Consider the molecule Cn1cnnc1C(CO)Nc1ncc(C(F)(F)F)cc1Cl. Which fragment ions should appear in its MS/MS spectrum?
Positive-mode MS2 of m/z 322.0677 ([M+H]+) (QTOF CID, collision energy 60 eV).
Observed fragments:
84.0561 35 C3H6N3+
97.0639 4
108.9657 2
152.9717 3
159.9763 32 C6HClF2N+
165.0261 3
179.9828 100 C6H2ClF3N+
181.9983 5 C6H4ClF3N+
186.0402 3
196.0014 4
197.9931 6
201.0040 3
209.0092 2 C7H5ClF3N2+
221.0090 14 C8H5ClF3N2+
